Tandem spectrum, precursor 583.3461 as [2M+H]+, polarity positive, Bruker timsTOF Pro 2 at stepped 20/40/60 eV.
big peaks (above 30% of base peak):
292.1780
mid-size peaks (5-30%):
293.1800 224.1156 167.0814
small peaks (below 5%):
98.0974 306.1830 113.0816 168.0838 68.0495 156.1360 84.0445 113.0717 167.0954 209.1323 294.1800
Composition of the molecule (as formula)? C14H21N5O2. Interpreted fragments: 292.1780 C14H22N5O2+; 224.1156 C9H14N5O2+; 167.0814 C8H11N2O2+; 98.0974 C6H12N+. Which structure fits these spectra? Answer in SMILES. Cn1nncc1CNC(=O)C1CC(=O)N(C2CCCC2)C1.
